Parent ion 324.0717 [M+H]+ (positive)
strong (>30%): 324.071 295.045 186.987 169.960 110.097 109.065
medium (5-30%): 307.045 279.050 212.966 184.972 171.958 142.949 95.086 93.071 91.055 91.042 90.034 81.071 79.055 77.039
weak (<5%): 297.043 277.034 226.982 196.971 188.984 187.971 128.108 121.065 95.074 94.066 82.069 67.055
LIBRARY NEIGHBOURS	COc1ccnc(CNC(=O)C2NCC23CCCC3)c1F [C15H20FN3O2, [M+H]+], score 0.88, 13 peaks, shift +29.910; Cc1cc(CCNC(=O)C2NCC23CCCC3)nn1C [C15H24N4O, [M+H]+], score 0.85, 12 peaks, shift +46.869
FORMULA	C14H18BrN3O
NEUTRAL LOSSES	H3N (ammonia) to 307.045
SMILES	c1cc(CNC(=O)C2NCC23CCCC3)ncc1Br
INSTRUMENT	Bruker timsTOF Pro 2
COLLISION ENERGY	20/40/60 eV combined
CCS	172.5
